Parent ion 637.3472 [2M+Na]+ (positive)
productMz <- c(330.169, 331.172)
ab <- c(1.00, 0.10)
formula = C17H25NO4
fragments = 330.169 C17H25NNaO4+
rdbe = 6
instrument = Bruker timsTOF Pro 2
collision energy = 40 eV
ccs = 250.8
